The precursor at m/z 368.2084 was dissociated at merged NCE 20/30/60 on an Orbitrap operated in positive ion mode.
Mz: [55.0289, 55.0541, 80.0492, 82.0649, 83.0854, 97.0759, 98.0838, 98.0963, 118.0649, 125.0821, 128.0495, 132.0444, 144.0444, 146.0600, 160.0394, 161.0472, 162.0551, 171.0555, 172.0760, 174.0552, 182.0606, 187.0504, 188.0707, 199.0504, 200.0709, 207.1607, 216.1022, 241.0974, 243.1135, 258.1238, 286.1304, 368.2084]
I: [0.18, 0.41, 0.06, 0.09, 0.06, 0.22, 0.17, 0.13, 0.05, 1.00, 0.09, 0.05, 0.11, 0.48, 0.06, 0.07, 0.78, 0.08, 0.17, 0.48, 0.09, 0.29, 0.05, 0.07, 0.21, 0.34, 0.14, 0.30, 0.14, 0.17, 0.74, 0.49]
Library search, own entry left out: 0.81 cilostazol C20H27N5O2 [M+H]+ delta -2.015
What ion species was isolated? [M+H]+
Neutral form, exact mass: 367.2008
Which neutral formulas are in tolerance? C20H25N5O2 (+0.8 ppm), C14H31Cl2N7 (-1.8 ppm), C20H33NOS2 (+2.1 ppm), C16H33NO6S (-4.7 ppm); 18 CHNOPSFCl formulas within 5 ppm
Formula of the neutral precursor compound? C20H25N5O2
Formula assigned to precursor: C20H26N5O2+
Fragmentation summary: 286.1304 C14H16N5O2+, 207.1607 C11H19N4+, 200.0709 C12H10NO2+, 174.0552 C10H8NO2+, 162.0551 C9H8NO2+, 146.0600 C9H8NO+, 125.0821 C5H9N4+, 55.0541 C4H7+
rdbe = 11
Proposed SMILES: C1CCCC(n2nnnc2CCCCOc2ccc3[nH]c(=O)ccc3c2)C1
Best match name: 3,4-Dehydro Cilostazol
